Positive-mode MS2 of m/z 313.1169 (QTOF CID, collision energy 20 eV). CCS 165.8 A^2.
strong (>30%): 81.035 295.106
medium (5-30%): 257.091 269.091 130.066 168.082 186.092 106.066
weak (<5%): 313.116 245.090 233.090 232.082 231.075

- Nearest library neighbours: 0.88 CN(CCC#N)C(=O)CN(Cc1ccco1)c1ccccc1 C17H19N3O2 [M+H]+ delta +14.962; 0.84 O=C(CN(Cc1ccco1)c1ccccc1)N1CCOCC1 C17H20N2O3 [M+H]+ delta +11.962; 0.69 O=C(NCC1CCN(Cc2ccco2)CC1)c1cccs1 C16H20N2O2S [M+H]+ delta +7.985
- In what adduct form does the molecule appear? [M+H]+
- Calc. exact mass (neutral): 312.1086
- Formulas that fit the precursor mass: C8H15F3N8S (+1.2 ppm), C11H21ClN2O6 (+2.6 ppm), C15H15F3N2O2 (+3.4 ppm); 53 CHNOPSFCl formulas within 10 ppm
- Which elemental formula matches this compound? C15H15F3N2O2
- List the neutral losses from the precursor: H2O (water) to 295.106
- Tentative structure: O=C(CN(Cc1ccco1)c1ccccc1)NCC(F)(F)F
